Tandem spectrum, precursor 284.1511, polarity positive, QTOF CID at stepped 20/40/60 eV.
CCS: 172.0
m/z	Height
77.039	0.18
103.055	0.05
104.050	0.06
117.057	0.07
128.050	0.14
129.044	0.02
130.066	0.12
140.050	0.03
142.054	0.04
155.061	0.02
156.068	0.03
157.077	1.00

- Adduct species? [M+H]+
- Formula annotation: C15H17N5O
- Annotate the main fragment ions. 157.077 C10H9N2+, 142.054 C9H6N2+, 128.050 C9H6N+, 77.039 C6H5+
- Marker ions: 77.039 = phenyl
- In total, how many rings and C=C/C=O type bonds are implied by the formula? 10
- Annotation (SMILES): c1cccc(-n2cc(CNc3nnc(CCC)o3)cn2)c1
- Substance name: N-[(1-phenyl-1H-pyrazol-4-yl)methyl]-5-propyl-1,3,4-oxadiazol-2-amine
